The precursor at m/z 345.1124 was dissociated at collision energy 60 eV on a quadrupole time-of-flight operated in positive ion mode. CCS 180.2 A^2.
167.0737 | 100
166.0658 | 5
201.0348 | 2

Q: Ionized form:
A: [M+H]+
Q: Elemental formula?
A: C17H17ClN4O2
Q: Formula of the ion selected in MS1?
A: C17H18ClN4O2+
Q: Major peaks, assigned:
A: 167.0737 C12H9N+; 166.0658 C12H8N+
Q: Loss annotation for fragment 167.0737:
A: C5H9ClN3O2
Q: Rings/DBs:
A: 11
Q: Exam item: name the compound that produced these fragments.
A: 1-(2-{[(3-chlorophenyl)(pyridin-2-yl)methyl]amino}acetyl)imidazolidin-2-one
Q: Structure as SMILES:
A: O=C(CNC(c1cccc(Cl)c1)c1ccccn1)N1CCNC1=O
